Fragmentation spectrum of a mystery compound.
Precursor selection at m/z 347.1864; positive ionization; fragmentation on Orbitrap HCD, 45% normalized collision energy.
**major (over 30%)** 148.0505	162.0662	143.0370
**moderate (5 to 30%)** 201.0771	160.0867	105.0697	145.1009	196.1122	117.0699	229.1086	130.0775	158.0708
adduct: [M+H]+
precursor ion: C21H23N4O+
fragments: 201.0771 C10H9N4O+, 196.1122 C14H14N+, 148.0505 C7H6N3O+, 145.1009 C11H13+, 105.0697 C8H9+
formula: C21H22N4O
smiles: Cc1ccccc1C1CC(N(C(=O)c2cnc3nccn3c2)C2CC2)C1
